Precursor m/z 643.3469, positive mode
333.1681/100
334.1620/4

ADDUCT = [2M+Na]+
FORMULA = C18H22N4O
PRECURSOR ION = C36H44N8NaO2+
FRAGMENTS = 333.1681 C18H22N4NaO+
RDBE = 10
INSTRUMENT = Bruker timsTOF Pro 2
COLLISION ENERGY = 20/40/60 eV combined
CCS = 265.8
